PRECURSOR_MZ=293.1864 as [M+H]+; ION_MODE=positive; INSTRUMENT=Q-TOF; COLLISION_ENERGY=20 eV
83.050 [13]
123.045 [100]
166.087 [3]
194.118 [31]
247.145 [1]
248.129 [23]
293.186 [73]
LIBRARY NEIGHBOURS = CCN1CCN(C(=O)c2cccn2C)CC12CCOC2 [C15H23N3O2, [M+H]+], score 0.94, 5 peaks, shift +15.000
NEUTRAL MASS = 292.1787
CANDIDATE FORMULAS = C9H24N8OS (-0.9 ppm), C16H24N2O3 (+1.5 ppm), C14H29O4P (-4.2 ppm), C10H25N6O2P (+5.0 ppm); 13 CHNOPSFCl formulas within 10 ppm
FORMULA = C16H24N2O3
FRAGMENTS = 248.129 C14H18NO3+, 194.118 C11H16NO2+, 123.045 C7H7O2+, 83.050 C5H7O+
GROUPS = amide; tertiary amine; piperazine; furan
SMILES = N1(CC)CCN(C(=O)c2cc(C)oc2C)CC12CCOC2
